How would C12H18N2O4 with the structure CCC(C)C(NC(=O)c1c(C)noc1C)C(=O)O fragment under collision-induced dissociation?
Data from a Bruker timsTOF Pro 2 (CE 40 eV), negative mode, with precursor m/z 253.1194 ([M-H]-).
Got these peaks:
INTENSE (>30%): 82.0297 [C4H4NO-],83.0143 [C4H3O2-],96.0463 [C5H6NO-],98.0620 [C5H8NO-],110.0252 [C5H4NO2-],151.0515 [C7H7N2O2-] | MODERATE (5-30%): 65.9989,69.0346 [C4H5O-],80.0502 [C5H6N-],81.0216 [C4H3NO-],123.0201 [C5H3N2O2-],152.0611 [C7H8N2O2-]
CCS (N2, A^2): 160.5
